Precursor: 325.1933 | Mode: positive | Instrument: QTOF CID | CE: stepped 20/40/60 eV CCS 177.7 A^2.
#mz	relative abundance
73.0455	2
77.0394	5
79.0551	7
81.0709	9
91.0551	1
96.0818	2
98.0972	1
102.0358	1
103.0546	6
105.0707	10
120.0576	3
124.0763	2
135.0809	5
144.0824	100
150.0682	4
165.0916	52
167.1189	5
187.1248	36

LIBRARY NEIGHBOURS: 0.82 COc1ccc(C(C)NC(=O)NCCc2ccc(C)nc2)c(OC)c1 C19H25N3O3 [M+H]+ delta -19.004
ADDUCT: [M+H]+
CANDIDATE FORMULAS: C19H29ClO2 (+1.3 ppm), C10H25FN8OS (+1.3 ppm), C17H25FN2O3 (+3.4 ppm), C25H24 (-5.5 ppm); 29 CHNOPSFCl formulas within 10 ppm
FORMULA: C17H25FN2O3
SMILES: C1CCN(C(=O)NC(C)c2ccc(OC)cc2OC)CC1(C)F
